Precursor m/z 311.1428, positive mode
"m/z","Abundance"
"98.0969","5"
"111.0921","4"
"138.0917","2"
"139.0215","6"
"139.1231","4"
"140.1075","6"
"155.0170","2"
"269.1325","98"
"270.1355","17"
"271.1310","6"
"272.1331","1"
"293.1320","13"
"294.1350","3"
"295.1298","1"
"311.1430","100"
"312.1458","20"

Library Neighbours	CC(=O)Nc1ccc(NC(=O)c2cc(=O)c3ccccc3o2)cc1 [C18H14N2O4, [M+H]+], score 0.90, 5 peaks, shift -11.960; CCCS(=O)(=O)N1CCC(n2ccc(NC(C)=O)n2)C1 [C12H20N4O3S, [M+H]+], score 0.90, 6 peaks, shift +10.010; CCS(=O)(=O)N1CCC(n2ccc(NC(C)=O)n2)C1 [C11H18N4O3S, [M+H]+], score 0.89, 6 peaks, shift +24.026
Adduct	[M+H]+
Neutral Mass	310.1351
Candidate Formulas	C23H18O (-0.8 ppm), C8H22N8OS2 (-0.9 ppm), C15H22N2O3S (+1.3 ppm), C9H23N6O2PS (+4.6 ppm), C11H18N8OS (+10.0 ppm); 38 CHNOPSFCl formulas within 10 ppm
Formula	C15H22N2O3S
Smiles	CC(=O)N1CCCC(CNS(=O)(=O)c2ccc(C)cc2)C1
Instrument	Bruker timsTOF Pro 2
Collision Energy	20 eV
Ccs	169.7
